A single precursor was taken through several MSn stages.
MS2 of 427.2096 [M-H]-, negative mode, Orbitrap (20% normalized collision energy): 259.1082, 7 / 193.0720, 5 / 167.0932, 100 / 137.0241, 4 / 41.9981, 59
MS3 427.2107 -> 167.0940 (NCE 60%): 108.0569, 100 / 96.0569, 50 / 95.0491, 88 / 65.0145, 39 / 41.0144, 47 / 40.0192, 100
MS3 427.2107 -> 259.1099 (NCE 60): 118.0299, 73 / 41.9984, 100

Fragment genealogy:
C21H27N6O4- -(C14H16N2O3)-> C7H11N4O-
C21H27N6O4- -(C7H12N4O)-> C14H15N2O3-
- Proposed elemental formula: C21H28N6O4
- Annotated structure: CNC(=O)Cn1nc(NC(=O)NC(C)c2ccc(OCC(=O)NC3CC3)cc2)cc1C
